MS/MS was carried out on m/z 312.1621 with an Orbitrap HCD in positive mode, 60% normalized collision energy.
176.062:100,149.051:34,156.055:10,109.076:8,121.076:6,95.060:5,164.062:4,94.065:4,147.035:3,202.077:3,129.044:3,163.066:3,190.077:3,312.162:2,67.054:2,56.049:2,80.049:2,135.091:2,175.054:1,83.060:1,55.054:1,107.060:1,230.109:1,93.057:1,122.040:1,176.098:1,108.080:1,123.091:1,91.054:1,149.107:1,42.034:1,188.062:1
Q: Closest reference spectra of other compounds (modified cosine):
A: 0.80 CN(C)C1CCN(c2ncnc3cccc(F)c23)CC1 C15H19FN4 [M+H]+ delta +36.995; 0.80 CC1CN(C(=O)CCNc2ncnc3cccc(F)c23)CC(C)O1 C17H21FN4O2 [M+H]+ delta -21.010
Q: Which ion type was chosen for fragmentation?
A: [M+H]+
Q: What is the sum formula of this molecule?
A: C17H18FN5
Q: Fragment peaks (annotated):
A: 176.062 C9H7FN3+; 164.062 C8H7FN3+; 156.055 C9H6N3+; 149.051 C8H6FN2+; 121.076 C7H9N2+; 109.076 C6H9N2+; 95.060 C5H7N2+; 94.065 C6H8N+
Q: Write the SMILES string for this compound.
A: Cc1[nH]ncc1C1CCN(c2ncnc3c(F)cccc23)CC1
